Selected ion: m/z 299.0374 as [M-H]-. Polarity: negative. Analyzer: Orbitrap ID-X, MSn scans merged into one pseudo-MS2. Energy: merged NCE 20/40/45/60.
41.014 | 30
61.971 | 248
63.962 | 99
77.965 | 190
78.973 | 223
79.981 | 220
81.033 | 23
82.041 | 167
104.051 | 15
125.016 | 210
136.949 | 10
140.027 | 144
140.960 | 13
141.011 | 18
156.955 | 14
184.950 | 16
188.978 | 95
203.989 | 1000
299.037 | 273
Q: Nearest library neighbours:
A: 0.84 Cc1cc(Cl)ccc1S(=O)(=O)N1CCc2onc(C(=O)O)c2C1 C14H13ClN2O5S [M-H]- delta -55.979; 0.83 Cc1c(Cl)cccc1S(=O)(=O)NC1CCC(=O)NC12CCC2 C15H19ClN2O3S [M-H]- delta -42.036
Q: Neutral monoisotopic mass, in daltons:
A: 300.0448
Q: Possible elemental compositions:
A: C11H13ClN4O2S (-0.3 ppm), C13H10F2O6 (+0.4 ppm), C7H11F3N6S2 (+2.7 ppm), C10H11F3O7 (-3.4 ppm), C14H6F2N4O2 (-4.0 ppm); 36 CHNOPSFCl formulas within 5 ppm
Q: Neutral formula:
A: C11H13ClN4O2S
Q: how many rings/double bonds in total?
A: 7
Q: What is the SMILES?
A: Cc1ccc(Cl)cc1S(=O)(=O)NCCc1ncn[nH]1
